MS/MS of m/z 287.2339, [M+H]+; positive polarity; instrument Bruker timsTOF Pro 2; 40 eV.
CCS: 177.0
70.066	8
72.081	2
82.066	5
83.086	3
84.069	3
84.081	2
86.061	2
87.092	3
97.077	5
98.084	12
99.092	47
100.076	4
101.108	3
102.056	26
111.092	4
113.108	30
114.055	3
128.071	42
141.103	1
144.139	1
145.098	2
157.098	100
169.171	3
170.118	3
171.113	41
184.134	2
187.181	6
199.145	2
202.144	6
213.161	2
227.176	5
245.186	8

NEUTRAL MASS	286.2256
FORMULA	C15H30N2O3
NEUTRAL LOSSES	C3H6 (propene) to 245.186
SMILES	CC(C)OCC(=O)N1CCN(CC(O)C(C)(C)C)CC1
